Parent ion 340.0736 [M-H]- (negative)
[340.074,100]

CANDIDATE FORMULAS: C15H14F3N3OS (-0.3 ppm), C7H16ClF4N7S (-1.1 ppm), C8H18ClF2N3O7 (+2.2 ppm), C10H12FN9O2S (-2.9 ppm); 47 CHNOPSFCl formulas within 5 ppm
FORMULA: C15H14F3N3OS
INSTRUMENT: Orbitrap ID-X
COLLISION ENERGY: 20% (normalized)
